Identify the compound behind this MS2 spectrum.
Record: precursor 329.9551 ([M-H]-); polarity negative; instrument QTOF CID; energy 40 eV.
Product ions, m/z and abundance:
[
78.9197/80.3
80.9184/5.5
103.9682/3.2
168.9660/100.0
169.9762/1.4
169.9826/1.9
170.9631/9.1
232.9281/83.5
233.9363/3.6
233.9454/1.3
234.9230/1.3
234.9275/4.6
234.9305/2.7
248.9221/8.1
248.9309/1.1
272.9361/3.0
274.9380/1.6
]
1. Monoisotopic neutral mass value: 330.9626
2. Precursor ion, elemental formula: C10H9BrN3O3S-
3. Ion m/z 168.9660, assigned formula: C7H6Br-
4. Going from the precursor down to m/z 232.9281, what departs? C3H3N3O
5. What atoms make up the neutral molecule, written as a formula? C10H10BrN3O3S
6. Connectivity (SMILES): Cc1cc(Br)ccc1S(=O)(=O)Nc1nonc1C
